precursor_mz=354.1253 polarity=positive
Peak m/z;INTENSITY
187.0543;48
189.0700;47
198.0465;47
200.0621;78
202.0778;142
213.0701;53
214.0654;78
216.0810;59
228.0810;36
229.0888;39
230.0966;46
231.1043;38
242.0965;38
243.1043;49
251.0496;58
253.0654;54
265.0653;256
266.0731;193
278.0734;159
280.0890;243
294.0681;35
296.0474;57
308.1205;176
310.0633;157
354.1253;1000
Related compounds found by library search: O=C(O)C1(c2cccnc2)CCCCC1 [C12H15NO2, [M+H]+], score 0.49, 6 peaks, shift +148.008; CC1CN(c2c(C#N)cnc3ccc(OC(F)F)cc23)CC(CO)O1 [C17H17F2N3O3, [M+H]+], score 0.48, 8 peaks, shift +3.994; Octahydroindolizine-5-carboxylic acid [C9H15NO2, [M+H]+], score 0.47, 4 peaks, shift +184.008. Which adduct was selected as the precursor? [M+H]+. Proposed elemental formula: C21H20ClNO2. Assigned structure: CCCC(C(=O)O)c1c(C)nc2ccc(Cl)cc2c1-c1ccccc1. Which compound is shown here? HIV-1 integrase inhibitor 2. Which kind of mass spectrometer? Orbitrap ID-X, MSn scans merged into one pseudo-MS2. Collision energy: NCE 15/20/40/60 merged.
